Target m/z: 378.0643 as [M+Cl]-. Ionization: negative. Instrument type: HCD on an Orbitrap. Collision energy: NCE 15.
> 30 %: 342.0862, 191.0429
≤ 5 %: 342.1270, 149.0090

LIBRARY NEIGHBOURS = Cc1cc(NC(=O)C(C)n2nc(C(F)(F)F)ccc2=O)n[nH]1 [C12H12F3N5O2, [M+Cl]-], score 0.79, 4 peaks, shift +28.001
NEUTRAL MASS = 343.0944
FORMULA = C15H13F4N3O2
PRECURSOR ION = C15H13ClF4N3O2-
FRAGMENTS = 342.0862 C15H12F4N3O2-
NEUTRAL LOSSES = ClH (hydrogen chloride) to 342.0862
SMILES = Cc1ccc(F)cc1NC(=O)C(C)n1nc(C(F)(F)F)ccc1=O
